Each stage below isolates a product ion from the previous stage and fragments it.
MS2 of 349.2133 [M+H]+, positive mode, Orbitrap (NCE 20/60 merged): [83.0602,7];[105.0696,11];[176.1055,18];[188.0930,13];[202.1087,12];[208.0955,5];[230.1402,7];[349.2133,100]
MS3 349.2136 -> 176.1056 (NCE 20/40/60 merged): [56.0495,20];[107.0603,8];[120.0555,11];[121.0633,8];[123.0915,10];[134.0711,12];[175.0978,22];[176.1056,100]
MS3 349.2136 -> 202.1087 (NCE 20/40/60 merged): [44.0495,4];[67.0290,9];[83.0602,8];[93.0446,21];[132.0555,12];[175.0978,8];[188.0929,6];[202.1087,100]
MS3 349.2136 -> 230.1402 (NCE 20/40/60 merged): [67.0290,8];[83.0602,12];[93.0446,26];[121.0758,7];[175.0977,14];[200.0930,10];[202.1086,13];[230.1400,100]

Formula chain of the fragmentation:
C20H25N6+ -(C11H13N2)-> C9H12N4+
C20H25N6+ -(C10H13N)-> C10H12N5+
C20H25N6+ -(C8H9N)-> C12H16N5+
{"formula": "C20H24N6", "smiles": "Cc1nccn1-c1cc(N2CCN(CCc3ccccc3)CC2)ncn1", "name": "4-(2-methyl-1H-imidazol-1-yl)-6-[4-(2-phenylethyl)piperazin-1-yl]pyrimidine"}
